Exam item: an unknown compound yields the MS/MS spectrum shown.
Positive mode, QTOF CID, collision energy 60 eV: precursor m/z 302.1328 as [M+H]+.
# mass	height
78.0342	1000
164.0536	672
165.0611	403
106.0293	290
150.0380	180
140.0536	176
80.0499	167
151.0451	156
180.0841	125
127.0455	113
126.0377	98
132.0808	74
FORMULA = C16H19N3OS
SMILES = CCc1csc(C2CCCN(C(=O)c3ccncc3)C2)n1
